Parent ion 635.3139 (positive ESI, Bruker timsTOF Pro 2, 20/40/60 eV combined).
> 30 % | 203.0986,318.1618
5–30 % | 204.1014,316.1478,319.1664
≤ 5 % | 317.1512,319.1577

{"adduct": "[2M+H]+", "formula": "C17H20FN3O2"}
